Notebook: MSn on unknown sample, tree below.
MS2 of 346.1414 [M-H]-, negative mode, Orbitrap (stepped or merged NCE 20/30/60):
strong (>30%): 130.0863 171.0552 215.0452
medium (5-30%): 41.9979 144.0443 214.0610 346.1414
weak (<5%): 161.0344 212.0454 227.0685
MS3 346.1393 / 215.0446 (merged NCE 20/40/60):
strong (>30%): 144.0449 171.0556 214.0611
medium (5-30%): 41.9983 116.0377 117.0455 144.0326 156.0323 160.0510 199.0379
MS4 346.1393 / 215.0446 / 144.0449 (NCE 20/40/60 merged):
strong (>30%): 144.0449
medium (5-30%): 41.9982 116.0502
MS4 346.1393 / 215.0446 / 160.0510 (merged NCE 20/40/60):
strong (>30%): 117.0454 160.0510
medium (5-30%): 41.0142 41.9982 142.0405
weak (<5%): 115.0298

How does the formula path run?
C17H20N3O5-, minus C6H13NO2 gives C11H7N2O3-
- Based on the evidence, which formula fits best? C17H21N3O5
- To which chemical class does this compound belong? Organic acids and derivatives > Carboxylic acids and derivatives
- Name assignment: EiM07-17663
- Deduced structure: C(NC(=O)C(C)n1c(=O)[nH]c2ccccc2c1=O)(C(=O)O)C(C)CC
